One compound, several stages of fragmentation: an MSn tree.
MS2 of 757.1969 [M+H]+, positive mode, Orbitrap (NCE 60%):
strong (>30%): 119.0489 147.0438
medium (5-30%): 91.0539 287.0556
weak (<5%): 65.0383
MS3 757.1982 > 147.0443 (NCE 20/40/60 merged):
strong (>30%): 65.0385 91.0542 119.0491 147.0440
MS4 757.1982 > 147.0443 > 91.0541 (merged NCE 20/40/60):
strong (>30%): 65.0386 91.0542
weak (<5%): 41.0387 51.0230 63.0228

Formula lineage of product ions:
C36H37O18+ -(C27H30O16)-> C9H7O2+ -(C2O2)-> C7H7+
{"formula": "C36H36O18", "np_class": "Shikimates and Phenylpropanoids > Flavonoids", "smiles": "O=C(C=Cc1ccc(O)cc1)OC1C(Oc2c(-c3ccc(O)cc3)oc3cc(OC4OC(CO)C(O)C(O)C4O)cc(O)c3c2=O)OC(CO)C(O)C1O"}
